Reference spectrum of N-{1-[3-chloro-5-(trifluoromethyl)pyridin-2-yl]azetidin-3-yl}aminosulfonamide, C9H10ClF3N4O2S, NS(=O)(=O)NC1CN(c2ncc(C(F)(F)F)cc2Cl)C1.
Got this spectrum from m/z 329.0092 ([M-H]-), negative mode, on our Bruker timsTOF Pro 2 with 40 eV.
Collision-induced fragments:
'236.020','14'; '194.995','100'; '174.989','10'; '159.017','14'; '133.007','17'; '111.999','2'; '94.992','6'
Collision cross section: 159.4
